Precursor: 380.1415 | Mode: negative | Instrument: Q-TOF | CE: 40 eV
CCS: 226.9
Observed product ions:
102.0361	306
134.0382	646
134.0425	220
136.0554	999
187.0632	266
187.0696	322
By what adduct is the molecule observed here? [M-H]-
Possible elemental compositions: C21H20FN3O3 (-0.2 ppm), C13H24F5N3O2S (-5.7 ppm), C19H17F2N7 (-6.8 ppm); 96 CHNOPSFCl formulas within 10 ppm
Anyone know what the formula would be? C21H20FN3O3
Label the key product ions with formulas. 187.0632 C11H9NO2-, 136.0554 C8H7FN-, 134.0425 C8H5FN-
Can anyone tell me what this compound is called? 2-(4-fluorophenyl)-2-[4-(3-phenyl-1,2,4-oxadiazol-5-yl)piperidin-1-yl]acetic acid
Deduced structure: O=C(O)C(c1ccc(F)cc1)N1CCC(c2nc(-c3ccccc3)no2)CC1
